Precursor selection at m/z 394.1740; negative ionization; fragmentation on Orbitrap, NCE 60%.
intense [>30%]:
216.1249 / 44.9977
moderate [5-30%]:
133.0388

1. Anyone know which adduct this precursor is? [M+HCOO]-
2. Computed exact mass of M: 349.1750
3. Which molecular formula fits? C16H23N5O4
4. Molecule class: Purine nucleosides
5. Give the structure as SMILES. OCC1OC(n2cnc3c(NC4CCCCC4)ncnc32)C(O)C1O
6. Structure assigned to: N6-Cyclohexyladenosine
